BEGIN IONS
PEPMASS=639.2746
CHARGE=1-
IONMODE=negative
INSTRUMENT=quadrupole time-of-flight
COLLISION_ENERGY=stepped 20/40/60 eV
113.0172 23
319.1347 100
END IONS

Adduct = [2M-H]-
Neutral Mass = 320.1419
Formula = C14H20N6OS
Precursor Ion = C28H39N12O2S2-
Smiles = Cc1csc(NC(=O)NCCCc2nnc3n2CCCC3)n1
Name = 3-(4-methyl-1,3-thiazol-2-yl)-1-(3-{5H,6H,7H,8H-[1,2,4]triazolo[4,3-a]pyridin-3-yl}propyl)urea
